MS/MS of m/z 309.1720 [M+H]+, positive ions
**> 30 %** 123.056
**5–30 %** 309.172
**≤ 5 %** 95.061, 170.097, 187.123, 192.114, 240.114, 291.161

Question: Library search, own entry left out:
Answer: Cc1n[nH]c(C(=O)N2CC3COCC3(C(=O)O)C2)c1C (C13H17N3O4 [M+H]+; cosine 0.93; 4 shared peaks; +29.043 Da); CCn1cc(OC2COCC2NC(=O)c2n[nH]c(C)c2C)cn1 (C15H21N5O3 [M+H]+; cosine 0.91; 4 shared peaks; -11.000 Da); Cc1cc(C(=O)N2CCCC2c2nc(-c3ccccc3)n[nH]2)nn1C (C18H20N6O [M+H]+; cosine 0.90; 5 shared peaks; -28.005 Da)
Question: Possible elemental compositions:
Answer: C16H25N2O2P (-2.1 ppm), C8H21FN10S (-2.6 ppm), C18H20N4O (+3.3 ppm), C10H21F5N4O (+3.8 ppm), C11H17FN10 (+8.3 ppm); 23 CHNOPSFCl formulas within 10 ppm
Question: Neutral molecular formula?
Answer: C18H20N4O
Question: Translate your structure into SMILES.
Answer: Cc1[nH]nc(C(=O)N2CCCC2C(C#N)c2ccccc2)c1C
Question: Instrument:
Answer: Bruker timsTOF Pro 2
Question: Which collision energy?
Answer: stepped 20/40/60 eV
Question: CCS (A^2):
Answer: 177.7
